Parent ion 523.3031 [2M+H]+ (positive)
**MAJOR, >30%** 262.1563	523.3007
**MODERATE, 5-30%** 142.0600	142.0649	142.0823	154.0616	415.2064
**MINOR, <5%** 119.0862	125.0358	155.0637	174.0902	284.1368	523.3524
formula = C14H19N3O2
fragments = 262.1563 C14H20N3O2+; 154.0616 C6H8N3O2+; 142.0600 C5H8N3O2+; 119.0862 C9H11+
smiles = COc1cc(C(=O)N2CC3(CCC3)C2C2CC2)n[nH]1
name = 1-cyclopropyl-2-(5-methoxy-1H-pyrazole-3-carbonyl)-2-azaspiro[3.3]heptane
instrument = Bruker timsTOF Pro 2
collision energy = 20 eV
ccs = 231.6
